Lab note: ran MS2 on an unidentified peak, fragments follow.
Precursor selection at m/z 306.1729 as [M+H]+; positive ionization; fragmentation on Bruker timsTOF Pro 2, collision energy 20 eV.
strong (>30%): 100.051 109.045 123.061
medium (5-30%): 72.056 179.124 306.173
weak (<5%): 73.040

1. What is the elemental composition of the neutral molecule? C15H20FN5O
2. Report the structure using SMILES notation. CC(C)(C)CC(NC(=O)Cn1cnnn1)c1ccc(F)cc1
